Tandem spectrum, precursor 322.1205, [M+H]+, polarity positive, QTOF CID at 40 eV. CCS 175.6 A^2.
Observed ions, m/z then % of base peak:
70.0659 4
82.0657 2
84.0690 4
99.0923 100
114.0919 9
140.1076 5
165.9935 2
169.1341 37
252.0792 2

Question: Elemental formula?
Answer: C13H18F3N3OS
Question: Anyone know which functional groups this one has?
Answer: amide; tertiary amine; piperazine; thiazole; trifluoromethyl
Question: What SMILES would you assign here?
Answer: CC(C)C(=O)N1CCN(Cc2nc(C(F)(F)F)cs2)CC1
